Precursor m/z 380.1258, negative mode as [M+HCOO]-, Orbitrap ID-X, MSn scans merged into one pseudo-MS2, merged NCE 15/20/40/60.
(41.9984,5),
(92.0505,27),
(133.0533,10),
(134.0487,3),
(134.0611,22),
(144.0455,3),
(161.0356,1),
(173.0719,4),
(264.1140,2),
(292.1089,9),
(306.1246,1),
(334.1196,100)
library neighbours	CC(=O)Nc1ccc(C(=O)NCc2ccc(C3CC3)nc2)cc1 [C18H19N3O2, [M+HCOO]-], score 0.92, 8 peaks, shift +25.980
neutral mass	335.1270
candidate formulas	C14H20F3N3OS (-1.0 ppm), C19H17N3O3 (+1.8 ppm), C9H18FN9O2S (-3.6 ppm), C11H21N5O5S (+3.8 ppm); 29 CHNOPSFCl formulas within 5 ppm
formula	C19H17N3O3
smiles	CC(=O)Nc1ccc(C(=O)NCc2cncc(-c3ccco3)c2)cc1
